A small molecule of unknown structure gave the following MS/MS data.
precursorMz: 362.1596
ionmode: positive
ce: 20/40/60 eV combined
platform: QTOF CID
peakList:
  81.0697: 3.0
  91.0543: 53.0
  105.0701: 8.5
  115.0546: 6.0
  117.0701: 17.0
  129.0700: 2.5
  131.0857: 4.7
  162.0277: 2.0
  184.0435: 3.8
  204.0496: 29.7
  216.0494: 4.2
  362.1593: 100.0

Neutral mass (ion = [M+H]+): 362.1596 - 1.0073 = 361.1523 Da.
Elemental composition C18H18F3N5 (+2.5 ppm, RDBE 11), picked from 69 formulas within 10 ppm.
Explaining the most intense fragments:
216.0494 C7H5F3N5+, loss of C11H14
204.0496 C6H5F3N5+, loss of C12H14
184.0435 C6H4F2N5+, loss of C12H15F
131.0857 C10H11+, loss of C8H8F3N5
117.0701 C9H9+, loss of C9H10F3N5
115.0546 C9H7+, loss of C9H12F3N5
105.0701 C8H9+, loss of C10H10F3N5
91.0543 C7H7+, loss of C11H12F3N5; benzyl/tropylium
81.0697 C6H9+, loss of C12H10F3N5
Substructures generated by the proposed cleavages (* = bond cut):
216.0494 *CN(*)c1cc(C(F)(F)F)nc2ncnn12
204.0496 *N(*)c1cc(C(F)(F)F)nc2ncnn12
131.0857 *CC(*)(C)Cc1ccccc1
117.0701 *C(*)(C)Cc1ccccc1
The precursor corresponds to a C18H18F3N5 species with structure CC1(Cc2ccccc2)CCCN1c1cc(C(F)(F)F)nc2ncnn12.
